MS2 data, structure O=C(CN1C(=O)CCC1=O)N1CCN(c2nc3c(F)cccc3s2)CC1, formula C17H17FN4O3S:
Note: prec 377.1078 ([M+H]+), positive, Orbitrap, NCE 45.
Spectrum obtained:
{70.0649, 9} <C4H8N+>;{84.0442, 50} <C4H6NO+>;{100.0391, 5} <C4H6NO2+>;{112.0391, 100} <C5H6NO2+>;{130.0497, 21};{140.0341, 5} <C6H6NO3+>;{183.0765, 12} <C8H11N2O3+>;{195.0387, 30} <C9H8FN2S+>;{209.0922, 6} <C10H13N2O3+>;{238.0810, 89} <C11H13FN3S+>;{250.0810, 3} <C12H13FN3S+>;{377.1080, 13} <C17H18FN4O3S+>
